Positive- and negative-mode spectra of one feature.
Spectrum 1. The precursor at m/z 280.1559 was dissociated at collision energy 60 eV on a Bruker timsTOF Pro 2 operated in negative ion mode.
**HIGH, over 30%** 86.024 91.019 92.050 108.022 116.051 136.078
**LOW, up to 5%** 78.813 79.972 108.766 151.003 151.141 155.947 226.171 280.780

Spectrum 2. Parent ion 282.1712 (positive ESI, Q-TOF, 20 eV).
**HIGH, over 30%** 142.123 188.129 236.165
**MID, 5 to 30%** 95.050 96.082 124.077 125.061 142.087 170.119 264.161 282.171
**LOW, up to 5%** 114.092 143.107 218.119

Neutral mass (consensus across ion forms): 281.1632 from 280.1559 as [M-H]-; 281.1639 from 282.1712 as [M+H]+
1. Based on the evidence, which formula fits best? C15H23NO4
2. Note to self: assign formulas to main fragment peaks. from the [M+H]+ precursor, 264.161 C15H22NO3+, 236.165 C14H22NO2+, 188.129 C9H18NO3+, 142.123 C8H16NO+, 142.087 C7H12NO2+
3. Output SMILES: CCOC1CC(NC(=O)C2CC=CC2)(C(=O)O)C1(C)C
